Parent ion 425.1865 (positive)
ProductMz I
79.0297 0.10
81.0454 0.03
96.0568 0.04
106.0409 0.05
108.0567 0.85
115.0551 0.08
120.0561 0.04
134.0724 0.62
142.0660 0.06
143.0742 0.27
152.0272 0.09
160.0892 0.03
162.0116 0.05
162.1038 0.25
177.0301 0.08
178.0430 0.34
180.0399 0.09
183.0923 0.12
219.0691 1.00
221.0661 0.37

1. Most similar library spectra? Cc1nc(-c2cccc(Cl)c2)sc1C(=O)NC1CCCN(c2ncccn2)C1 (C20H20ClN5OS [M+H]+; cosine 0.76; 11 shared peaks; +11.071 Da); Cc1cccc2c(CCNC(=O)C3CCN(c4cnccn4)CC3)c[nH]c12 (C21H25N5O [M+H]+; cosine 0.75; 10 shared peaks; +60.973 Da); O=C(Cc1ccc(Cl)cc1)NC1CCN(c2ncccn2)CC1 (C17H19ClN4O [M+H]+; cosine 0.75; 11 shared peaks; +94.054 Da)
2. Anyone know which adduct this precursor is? [M+H]+
3. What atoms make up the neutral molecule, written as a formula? C22H25ClN6O
4. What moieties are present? amide; benzene ring; piperidine; pyrazole; pyrimidine; aryl chloride
5. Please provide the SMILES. Cc1nn(-c2ccc(Cl)cc2)c(C)c1CC(=O)NC1CCN(c2ncccn2)CC1
6. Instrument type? Bruker timsTOF Pro 2
7. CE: 60 eV
8. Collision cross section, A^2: 205.4
